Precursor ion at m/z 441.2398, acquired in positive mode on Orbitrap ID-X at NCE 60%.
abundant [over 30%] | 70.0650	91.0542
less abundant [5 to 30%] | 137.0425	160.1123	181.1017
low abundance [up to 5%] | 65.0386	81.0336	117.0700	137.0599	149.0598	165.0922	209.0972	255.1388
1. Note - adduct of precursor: [M+H]+
2. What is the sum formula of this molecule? C25H32N2O5
3. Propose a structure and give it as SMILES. c1ccc(COC(=O)N2CCCC2C(=O)NCCc2ccc(OCC)c(OCC)c2)cc1
4. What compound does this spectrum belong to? BENZYL 2-{[2-(3,4-DIETHOXYPHENYL)ETHYL]CARBAMOYL}PYRROLIDINE-1-CARBOXYLATE
